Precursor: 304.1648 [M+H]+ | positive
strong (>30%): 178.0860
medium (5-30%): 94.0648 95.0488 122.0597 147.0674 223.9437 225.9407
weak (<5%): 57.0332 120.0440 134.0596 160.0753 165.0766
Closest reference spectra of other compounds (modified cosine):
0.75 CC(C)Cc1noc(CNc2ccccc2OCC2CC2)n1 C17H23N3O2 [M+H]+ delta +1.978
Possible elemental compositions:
C13H25ClF3NO (-0.5 ppm), C14H23F2N3S (-1.8 ppm), C16H21N3O3 (-2.5 ppm), C9H21N9OS (-4.8 ppm); 11 CHNOPSFCl formulas within 5 ppm
Q: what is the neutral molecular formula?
C16H21N3O3
Annotated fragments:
178.0860 C10H12NO2+; 160.0753 C10H10NO+; 147.0674 C9H9NO+; 134.0596 C8H8NO+; 122.0597 C7H8NO+; 120.0440 C7H6NO+; 95.0488 C6H7O+; 94.0648 C6H8N+
Structural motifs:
alcohol; aniline nitrogen; benzene ring
Candidate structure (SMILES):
CC(C)Cc1noc(CN2CC(CO)Oc3ccccc32)n1
MS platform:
Orbitrap ID-X
Collision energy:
merged NCE 15/20/60
